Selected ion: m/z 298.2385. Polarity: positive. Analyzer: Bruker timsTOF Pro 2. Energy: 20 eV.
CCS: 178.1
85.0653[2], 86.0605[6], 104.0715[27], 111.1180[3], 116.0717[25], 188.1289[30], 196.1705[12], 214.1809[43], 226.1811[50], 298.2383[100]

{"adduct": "[M+H]+", "candidate_formulas": "C17H31NO3 (+2.8 ppm), C10H28FN7O2 (+8.0 ppm), C12H29F2N5O (-9.4 ppm); 4 CHNOPSFCl formulas within 10 ppm", "formula": "C17H31NO3", "groups": "amide", "smiles": "CC1CCCC(C)C1N(C)C(=O)CCOC1CCOCC1"}
